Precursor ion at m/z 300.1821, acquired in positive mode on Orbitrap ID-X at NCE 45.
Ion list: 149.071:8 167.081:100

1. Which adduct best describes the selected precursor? [M+H]+
2. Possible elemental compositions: C16H21N5O (+0.7 ppm), C12H26FNO6 (+1.4 ppm), C8H25N7O3S (+2.9 ppm); 7 CHNOPSFCl formulas within 5 ppm
3. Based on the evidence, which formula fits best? C16H21N5O
4. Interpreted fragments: 149.071 C8H9N2O+
5. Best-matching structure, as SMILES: O=C(c1cn2c(n1)CCCC2)N1CCC(c2ccn[nH]2)CC1
